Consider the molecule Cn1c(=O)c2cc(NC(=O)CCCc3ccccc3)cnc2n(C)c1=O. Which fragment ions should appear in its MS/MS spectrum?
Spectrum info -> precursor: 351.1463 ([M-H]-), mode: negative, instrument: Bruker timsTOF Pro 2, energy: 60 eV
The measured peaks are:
(132.0211 3%) (133.0280 12%) (160.0153 9%) (163.0390 3%) (190.0499 100%) (205.0727 5%) [C9H9N4O2-] (217.0364 5%) [C9H5N4O3-]
CCS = 203.1
